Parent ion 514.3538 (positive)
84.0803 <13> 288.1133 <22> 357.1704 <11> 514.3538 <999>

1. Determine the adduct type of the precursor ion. [M+H]+
2. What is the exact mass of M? 513.3468
3. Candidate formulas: C32H43N5O (-0.5 ppm), C21H46ClF2N9O (-3.2 ppm), C30H48N3O2P (-3.7 ppm); 39 CHNOPSFCl formulas within 5 ppm
4. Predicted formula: C32H43N5O
5. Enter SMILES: CC(C)CCN(CCC(C)C)C(=O)c1ccc2nc(-c3ccc(C#N)cc3)c(CCCN3CCCC3)n2c1
6. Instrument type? Orbitrap ID-X
7. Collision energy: 20% (normalized)
